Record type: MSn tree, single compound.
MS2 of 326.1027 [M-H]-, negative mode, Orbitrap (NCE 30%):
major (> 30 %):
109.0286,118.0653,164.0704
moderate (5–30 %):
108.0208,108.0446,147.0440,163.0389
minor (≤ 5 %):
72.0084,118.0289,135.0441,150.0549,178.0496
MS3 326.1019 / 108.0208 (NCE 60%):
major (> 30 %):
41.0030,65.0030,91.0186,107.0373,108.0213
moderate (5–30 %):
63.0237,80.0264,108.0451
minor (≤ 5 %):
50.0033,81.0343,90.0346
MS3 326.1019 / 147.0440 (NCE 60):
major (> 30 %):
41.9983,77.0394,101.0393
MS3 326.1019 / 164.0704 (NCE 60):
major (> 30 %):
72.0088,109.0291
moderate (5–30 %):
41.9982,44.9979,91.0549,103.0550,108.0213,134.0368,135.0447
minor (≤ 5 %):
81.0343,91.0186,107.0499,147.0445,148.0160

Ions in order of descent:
C18H16NO5-, minus C12H12NO3 gives C6H4O2-
C18H16NO5-, minus C9H9NO3 gives C9H7O2-
Q: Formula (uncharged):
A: C18H17NO5
Q: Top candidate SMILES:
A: O=C(O)C(Cc1ccccc1)NC(=O)C1COc2ccccc2O1
